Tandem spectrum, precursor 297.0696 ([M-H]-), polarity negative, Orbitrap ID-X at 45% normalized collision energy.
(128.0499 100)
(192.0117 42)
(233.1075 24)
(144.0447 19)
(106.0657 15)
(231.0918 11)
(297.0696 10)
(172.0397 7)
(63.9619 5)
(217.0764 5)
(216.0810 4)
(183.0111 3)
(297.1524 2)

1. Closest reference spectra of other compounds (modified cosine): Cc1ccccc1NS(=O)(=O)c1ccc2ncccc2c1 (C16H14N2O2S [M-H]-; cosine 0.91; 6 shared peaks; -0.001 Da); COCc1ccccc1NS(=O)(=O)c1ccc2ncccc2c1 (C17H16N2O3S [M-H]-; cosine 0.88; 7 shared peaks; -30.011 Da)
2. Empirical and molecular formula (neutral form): C16H14N2O2S
3. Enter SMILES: c1cccc(C)c1NS(=O)(=O)c1cccc2ncccc12
